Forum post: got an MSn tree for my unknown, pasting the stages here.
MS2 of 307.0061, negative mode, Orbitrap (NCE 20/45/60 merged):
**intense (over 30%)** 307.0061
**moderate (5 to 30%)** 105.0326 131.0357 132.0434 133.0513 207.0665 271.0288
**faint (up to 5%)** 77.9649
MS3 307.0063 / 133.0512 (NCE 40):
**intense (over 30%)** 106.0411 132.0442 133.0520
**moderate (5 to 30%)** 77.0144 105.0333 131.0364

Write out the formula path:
C12H8ClN4O2S-, minus C6H3ClO2S gives C6H5N4-
What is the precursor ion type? [M-H]-
Formula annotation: C12H9ClN4O2S
Compound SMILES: O=S(=O)(Nc1cccn2ncnc12)c1ccccc1Cl
